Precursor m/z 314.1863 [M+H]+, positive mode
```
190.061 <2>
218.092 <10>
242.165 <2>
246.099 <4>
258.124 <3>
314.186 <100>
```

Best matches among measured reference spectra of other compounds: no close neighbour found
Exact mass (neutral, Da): 313.1790
Candidate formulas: C18H23N3O2 (0.0 ppm), C8H21F2N9O2 (+1.3 ppm), C15H27ClF3N (+2.0 ppm), C13H24ClN7 (+2.7 ppm), C12H29Cl2N5 (-3.1 ppm); 13 CHNOPSFCl formulas within 5 ppm
What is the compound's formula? C18H23N3O2
Top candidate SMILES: CCOC(=O)c1nc2ccccc2nc1NC1CCC(C)CC1
MS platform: Orbitrap ID-X
Which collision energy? 20% (normalized)
